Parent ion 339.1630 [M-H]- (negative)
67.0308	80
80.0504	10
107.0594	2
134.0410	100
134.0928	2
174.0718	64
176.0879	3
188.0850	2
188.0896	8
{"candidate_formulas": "C19H21FN4O (+1.0 ppm), C21H25ClN2 (-1.0 ppm), C16H25FN4OS (-8.9 ppm); 43 CHNOPSFCl formulas within 10 ppm", "formula": "C19H21FN4O", "precursor_ion": "C19H20FN4O-", "smiles": "CC(C)(CNC(=O)c1ccnn1C1CC1)c1c[nH]c2cc(F)ccc12", "instrument": "Bruker timsTOF Pro 2", "collision_energy": "60 eV", "ccs": "176.8"}
